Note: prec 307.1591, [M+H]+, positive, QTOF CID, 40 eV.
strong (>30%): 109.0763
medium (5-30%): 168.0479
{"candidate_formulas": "C16H28Cl2O (+0.3 ppm), C15H22N4OS (+1.3 ppm), C7H18F4N8O (-7.0 ppm); 25 CHNOPSFCl formulas within 10 ppm", "formula": "C15H22N4OS", "precursor_ion": "C15H23N4OS+", "groups": "amide; pyrazole; thiazole", "smiles": "n1c(C(=O)N(C)Cc2cnn(C)c2C)csc1C(C)(C)C"}
